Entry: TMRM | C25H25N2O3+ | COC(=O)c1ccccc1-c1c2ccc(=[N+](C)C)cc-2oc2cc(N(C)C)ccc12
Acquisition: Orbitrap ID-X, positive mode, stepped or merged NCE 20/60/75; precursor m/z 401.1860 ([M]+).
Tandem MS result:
298.1228 (8%)
357.1357 (6%)
358.1439 (2%)
369.1233 (7%)
385.1550 (66%)
401.1860 (100%)
